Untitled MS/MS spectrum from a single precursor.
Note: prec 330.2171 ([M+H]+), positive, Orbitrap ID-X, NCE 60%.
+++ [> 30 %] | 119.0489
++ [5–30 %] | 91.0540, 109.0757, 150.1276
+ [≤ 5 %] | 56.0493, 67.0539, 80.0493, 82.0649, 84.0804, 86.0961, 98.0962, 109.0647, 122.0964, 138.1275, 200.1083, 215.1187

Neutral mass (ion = [M+H]+): 330.2171 - 1.0073 = 329.2098 Da.
Neutral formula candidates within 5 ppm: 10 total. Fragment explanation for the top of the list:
C19H27N3O2 -1.5 ppm, 99%
C12H24FN9O +3.2 ppm, 97%
C12H27N9S -3.6 ppm, 42%
Parsimony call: C19H27N3O2 (-1.5 ppm, RDBE 8) beats C12H24FN9O, which covers the fragments equally but needs more heteroatom kinds.
Consistent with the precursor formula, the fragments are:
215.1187 C13H15N2O+, loss of C6H13NO
150.1276 C10H16N+, loss of C9H12N2O2
138.1275 C9H16N+, loss of C10H12N2O2
119.0489 C8H7O+, loss of C11H21N3O
109.0757 C6H9N2+, loss of C13H19NO2
109.0647 C7H9O+, loss of C12H19N3O
91.0540 C7H7+, loss of C12H21N3O2
Which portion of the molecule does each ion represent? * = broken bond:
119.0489 *C(=O)c1ccc(C)cc1
91.0540 *c1ccc(C)cc1
Hence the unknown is Cc1ccc(C(=O)N2CCC(C(N)=O)(N3CCCCC3)CC2)cc1, corresponding to C19H27N3O2.
